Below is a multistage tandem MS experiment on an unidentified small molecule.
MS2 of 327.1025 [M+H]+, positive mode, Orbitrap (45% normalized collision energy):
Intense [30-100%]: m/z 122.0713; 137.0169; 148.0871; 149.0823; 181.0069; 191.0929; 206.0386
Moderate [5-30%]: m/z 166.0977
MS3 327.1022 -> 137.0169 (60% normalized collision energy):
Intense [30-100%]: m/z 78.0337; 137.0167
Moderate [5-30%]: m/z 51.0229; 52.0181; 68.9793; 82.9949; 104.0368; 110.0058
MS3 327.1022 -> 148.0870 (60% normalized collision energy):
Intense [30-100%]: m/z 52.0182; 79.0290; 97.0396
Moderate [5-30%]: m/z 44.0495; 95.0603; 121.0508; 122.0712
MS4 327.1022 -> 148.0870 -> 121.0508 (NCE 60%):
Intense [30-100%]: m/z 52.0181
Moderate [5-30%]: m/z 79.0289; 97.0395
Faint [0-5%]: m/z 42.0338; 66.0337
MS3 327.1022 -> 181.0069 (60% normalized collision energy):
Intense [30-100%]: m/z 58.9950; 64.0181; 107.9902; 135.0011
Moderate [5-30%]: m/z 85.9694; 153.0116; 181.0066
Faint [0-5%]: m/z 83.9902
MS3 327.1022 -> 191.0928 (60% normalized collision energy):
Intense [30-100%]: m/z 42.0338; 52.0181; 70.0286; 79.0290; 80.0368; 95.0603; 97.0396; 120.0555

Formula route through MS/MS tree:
C15H15N6OS+ -(C9H10N4O)-> C6H5N2S+
C15H15N6OS+ -(C7H5N3OS)-> C8H10N3+
C15H15N6OS+ -(C6H4N2S)-> C9H11N4O+
Neutral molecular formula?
C15H14N6OS
Output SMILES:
s1c(C(=O)N2CCN(c3cnccn3)CC2)nc2cnccc12
